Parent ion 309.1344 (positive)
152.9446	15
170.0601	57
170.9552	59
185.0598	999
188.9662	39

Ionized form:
[M+H]+
Elemental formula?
C17H16N4O2
Which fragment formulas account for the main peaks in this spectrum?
185.0598 C12H9O2+; 170.0601 C11H8NO+
Canonical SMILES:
COc1cc2ccccc2cc1C(=O)N1CC(n2nccn2)C1
MS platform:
Orbitrap ID-X
Energy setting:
NCE 30
